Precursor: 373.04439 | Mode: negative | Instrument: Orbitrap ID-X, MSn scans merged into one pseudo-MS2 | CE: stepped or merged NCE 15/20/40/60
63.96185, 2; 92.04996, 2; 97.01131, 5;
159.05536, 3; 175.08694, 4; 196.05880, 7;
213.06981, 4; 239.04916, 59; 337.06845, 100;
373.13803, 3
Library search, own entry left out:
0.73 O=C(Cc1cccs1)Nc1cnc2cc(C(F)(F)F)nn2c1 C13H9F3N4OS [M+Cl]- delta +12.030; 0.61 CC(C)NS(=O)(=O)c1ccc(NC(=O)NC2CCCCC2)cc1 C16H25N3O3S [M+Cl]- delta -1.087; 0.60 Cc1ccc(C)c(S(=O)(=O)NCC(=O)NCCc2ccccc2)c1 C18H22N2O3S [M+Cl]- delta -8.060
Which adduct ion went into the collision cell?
[M+Cl]-
Top-ranked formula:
C15H18N2O3S2
Product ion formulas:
337.06845 C15H17N2O3S2-, 239.04916 C10H11N2O3S-, 213.06981 C9H13N2O2S-, 97.01131 C5H5S-
Mass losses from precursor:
ClH (hydrogen chloride) to 337.06845
Structure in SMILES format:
CC(C)NS(=O)(=O)c1ccc(NC(=O)Cc2cccs2)cc1
